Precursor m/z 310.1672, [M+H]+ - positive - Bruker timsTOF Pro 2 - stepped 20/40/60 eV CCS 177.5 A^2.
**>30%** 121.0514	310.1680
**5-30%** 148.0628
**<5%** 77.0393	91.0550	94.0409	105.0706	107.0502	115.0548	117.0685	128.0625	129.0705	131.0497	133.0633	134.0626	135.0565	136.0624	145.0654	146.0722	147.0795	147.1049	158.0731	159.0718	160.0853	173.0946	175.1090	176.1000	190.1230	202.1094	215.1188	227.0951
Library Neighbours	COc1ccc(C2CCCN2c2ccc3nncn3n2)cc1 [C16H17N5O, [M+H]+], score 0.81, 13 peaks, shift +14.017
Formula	C17H19N5O
Precursor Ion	C17H20N5O+
Diagnostic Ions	91.0550 = benzyl/tropylium
Smiles	COc1cccc(C2CC(C)CN2c2ccc3nncn3n2)c1
Name	2-(3-methoxyphenyl)-4-methyl-1-{[1,2,4]triazolo[4,3-b]pyridazin-6-yl}pyrrolidine
